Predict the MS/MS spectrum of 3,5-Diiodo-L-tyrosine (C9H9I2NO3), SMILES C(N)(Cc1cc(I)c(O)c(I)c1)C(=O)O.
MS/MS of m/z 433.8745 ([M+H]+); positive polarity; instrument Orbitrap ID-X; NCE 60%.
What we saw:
large (>30%)	134.059, 219.938, 233.954, 260.965
medium (5-30%)	106.064, 107.048, 133.052, 232.946, 243.938, 259.957, 271.934, 289.944
